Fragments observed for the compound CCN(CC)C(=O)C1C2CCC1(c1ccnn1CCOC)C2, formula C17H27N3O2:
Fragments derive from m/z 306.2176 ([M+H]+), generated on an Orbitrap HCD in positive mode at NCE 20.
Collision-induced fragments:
67.0537[29] (C5H7+)
74.0960[120] (C4H12N+)
99.0800[33] (C6H11O+)
168.1021[23]
175.0863[21] (C10H11N2O+)
177.0905[29]
191.1179[22] (C11H15N2O+)
201.1014[38] (C12H13N2O+)
233.1282[461] (C13H17N2O2+)
274.1906[38] (C16H24N3O+)
306.2177[999] (C17H28N3O2+)
